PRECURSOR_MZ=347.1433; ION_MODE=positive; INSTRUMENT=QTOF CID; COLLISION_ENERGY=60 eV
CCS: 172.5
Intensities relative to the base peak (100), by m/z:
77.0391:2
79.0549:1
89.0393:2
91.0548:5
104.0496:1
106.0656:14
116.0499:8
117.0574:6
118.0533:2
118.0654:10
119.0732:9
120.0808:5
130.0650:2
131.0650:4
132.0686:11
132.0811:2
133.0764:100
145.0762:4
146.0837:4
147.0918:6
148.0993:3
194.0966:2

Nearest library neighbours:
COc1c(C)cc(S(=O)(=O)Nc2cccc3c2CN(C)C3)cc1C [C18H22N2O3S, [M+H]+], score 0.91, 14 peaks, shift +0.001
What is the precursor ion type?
[M+H]+
Which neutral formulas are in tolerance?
C18H22N2O3S (+2.6 ppm), C9H27N6O2PS2 (-4.1 ppm), C10H27ClN6OS2 (-4.6 ppm), C18H19FN2O4 (+9.1 ppm); 79 CHNOPSFCl formulas within 10 ppm
What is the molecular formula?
C18H22N2O3S
Which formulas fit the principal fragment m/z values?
133.0764 C8H9N2+; 132.0686 C8H8N2+; 119.0732 C8H9N+; 118.0654 C8H8N+; 106.0656 C7H8N+
Which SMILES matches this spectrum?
CCOCc1cccc(S(=O)(=O)Nc2cccc3c2CN(C)C3)c1
Compound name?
3-(ethoxymethyl)-N-(2-methyl-2,3-dihydro-1H-isoindol-4-yl)benzene-1-sulfonamide
